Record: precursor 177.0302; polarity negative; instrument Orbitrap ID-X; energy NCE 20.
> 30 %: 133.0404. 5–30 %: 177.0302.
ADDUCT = [M-H]-
FORMULA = C8H6N2O3
SMILES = c12cccc(C(=O)O)c1[nH]c(=O)[nH]2
